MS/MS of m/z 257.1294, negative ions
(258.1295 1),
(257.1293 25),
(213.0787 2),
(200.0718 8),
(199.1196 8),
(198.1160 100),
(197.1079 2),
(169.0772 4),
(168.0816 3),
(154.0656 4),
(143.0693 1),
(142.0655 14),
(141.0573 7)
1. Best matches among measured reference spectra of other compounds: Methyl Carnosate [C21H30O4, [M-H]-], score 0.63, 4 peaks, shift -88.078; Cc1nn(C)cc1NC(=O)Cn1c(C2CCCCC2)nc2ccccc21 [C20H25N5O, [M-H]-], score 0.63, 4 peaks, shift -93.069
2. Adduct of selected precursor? [M-H]-
3. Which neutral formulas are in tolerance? C15H18N2O2 (-0.6 ppm), C13H23O3P (-7.0 ppm), C9H20F2N2O4 (-9.4 ppm); 15 CHNOPSFCl formulas within 10 ppm
4. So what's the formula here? C15H18N2O2
5. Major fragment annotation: 200.0718 C12H10NO2-, 198.1160 C13H14N2-, 142.0655 C10H8N-
6. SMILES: c1cc(C(=O)OC)cc2c(C3CCNCC3)c[nH]c12
7. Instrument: Bruker timsTOF Pro 2
8. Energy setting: 40 eV
9. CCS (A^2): 165.4
